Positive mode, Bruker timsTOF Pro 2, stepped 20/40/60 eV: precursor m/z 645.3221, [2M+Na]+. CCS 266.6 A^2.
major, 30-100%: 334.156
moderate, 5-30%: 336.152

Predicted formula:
C15H25N3O2S
